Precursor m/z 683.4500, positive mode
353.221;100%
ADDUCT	[2M+Na]+
FORMULA	C20H30N2O2
INSTRUMENT	Bruker timsTOF Pro 2
COLLISION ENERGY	stepped 20/40/60 eV
CCS	253.1
